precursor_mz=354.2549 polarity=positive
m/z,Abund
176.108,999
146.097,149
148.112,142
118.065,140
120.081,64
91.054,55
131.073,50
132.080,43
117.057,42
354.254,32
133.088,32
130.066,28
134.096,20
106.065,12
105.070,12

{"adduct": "[M+H]+", "candidate_formulas": "C19H32FN3O2 (-0.7 ppm), C20H36NO2P (-2.1 ppm), C22H31N3O (+2.6 ppm), C18H37ClFNO2 (-5.8 ppm), C11H31N9O4 (-6.4 ppm); 17 CHNOPSFCl formulas within 10 ppm", "formula": "C22H31N3O", "precursor_ion": "C22H32N3O+", "fragments": "176.108 C11H14NO+, 148.112 C10H14N+, 146.097 C10H12N+, 120.081 C8H10N+, 118.065 C8H8N+", "diagnostic_ions": "91.054 = benzyl/tropylium", "smiles": "CC(C)C(CNCc1ccccc1N1CCOCC1)Nc1ccccc1", "instrument": "Bruker timsTOF Pro 2", "collision_energy": "stepped 20/40/60 eV", "ccs": "187.7"}
